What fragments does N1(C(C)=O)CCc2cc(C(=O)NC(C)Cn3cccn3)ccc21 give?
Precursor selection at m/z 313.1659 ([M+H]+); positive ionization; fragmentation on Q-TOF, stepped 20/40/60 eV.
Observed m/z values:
major, above 30% of base peak: 118.0655 [C8H8N+], 146.0607 [C9H8NO+], 188.0712 [C11H10NO2+]. moderate, 5-30%: 91.0546 [C7H7+], 117.0577 [C8H7N+], 245.1290 [C14H17N2O2+]. minor, below 5%: 203.1183 [C12H15N2O+], 313.1658 [C17H21N4O2+].
Ion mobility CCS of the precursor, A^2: 179.2
